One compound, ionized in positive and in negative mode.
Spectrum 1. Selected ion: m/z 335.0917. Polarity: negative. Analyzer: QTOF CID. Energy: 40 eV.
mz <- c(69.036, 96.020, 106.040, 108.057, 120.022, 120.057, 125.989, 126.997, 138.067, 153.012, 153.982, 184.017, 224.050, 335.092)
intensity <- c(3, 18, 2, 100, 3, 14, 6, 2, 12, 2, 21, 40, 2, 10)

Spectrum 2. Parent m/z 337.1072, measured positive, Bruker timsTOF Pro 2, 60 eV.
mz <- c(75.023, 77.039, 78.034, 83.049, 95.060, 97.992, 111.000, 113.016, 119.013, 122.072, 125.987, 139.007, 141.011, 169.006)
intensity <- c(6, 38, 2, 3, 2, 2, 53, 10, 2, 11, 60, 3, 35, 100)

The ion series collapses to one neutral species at 336.0990 from 335.0917 as [M-H]-, 336.0999 from 337.1072 as [M+H]+.
formula: C15H17ClN4O3
fragments: from the [M+H]+ precursor, 169.006 C8H6ClO2+; 141.011 C7H6ClO+; 122.072 C6H8N3+; 111.000 C6H4Cl+; 77.039 C6H5+
smiles: COc1ccc(C(=O)NCC2CCOC2c2ncn[nH]2)cc1Cl
